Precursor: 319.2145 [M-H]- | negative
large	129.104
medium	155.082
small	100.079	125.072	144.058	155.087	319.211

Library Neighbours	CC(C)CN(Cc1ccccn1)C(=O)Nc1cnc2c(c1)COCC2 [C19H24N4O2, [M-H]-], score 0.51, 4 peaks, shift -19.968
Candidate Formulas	C17H28N4O2 (+1.7 ppm), C17H36OS2 (+3.2 ppm), C12H29ClN8 (+4.4 ppm); 12 CHNOPSFCl formulas within 10 ppm
Formula	C17H28N4O2
Smiles	CC(C)C(=O)NCCNC(=O)NC(CN(C)C)c1ccccc1
Name	N-[2-({[2-(dimethylamino)-1-phenylethyl]carbamoyl}amino)ethyl]-2-methylpropanamide
Instrument	Bruker timsTOF Pro 2
Collision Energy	20/40/60 eV combined
Ccs	182.2
